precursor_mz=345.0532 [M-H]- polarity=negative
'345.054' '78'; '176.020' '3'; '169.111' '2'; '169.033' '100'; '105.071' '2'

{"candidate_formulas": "C14H13F3N2O3S (+1.7 ppm), C12H18F3O4PS (-3.1 ppm), C10H17F6O2PS (+4.0 ppm), C8H14F3N6O2PS (+4.7 ppm), C10H13F3N2O8 (-5.6 ppm); 124 CHNOPSFCl formulas within 10 ppm", "formula": "C14H13F3N2O3S", "fragments": "169.033 C8H9O2S-", "groups": "sulfonamide; benzene ring; pyridine; trifluoromethyl", "smiles": "Cc1ccc(C)c(S(=O)(=O)Nc2cc(C(F)(F)F)c[nH]c2=O)c1", "instrument": "Bruker timsTOF Pro 2", "collision_energy": "20 eV", "ccs": "166.9"}
